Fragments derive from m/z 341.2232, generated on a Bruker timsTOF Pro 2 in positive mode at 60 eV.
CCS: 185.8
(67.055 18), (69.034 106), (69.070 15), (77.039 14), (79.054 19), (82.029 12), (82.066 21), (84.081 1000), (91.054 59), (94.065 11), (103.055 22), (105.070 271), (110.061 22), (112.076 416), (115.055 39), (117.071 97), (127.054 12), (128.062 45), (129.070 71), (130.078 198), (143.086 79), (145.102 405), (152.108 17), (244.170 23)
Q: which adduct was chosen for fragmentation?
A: [M+H]+
Q: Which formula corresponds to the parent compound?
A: C21H28N2O2
Q: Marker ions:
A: 91.054 = benzyl/tropylium; 84.081 = tetrahydropyridinium (piperidine type)
Q: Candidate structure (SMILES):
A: Cc1ccccc1CC1CN(C(=O)C2CCCN(C(=O)C3CC3)C2)C1
